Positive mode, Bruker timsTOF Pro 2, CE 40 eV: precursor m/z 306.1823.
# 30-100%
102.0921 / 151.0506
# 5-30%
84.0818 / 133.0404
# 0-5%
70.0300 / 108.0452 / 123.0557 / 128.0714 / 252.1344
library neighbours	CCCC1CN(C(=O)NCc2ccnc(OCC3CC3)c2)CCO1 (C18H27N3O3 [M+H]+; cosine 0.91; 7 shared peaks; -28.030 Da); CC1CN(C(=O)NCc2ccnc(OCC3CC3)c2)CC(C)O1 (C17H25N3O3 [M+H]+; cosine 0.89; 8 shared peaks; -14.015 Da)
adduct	[M+H]+
formula	C16H23N3O3
smiles	CC1CN(C(=O)NCc2ccnc(OCC3CC3)c2)CCO1
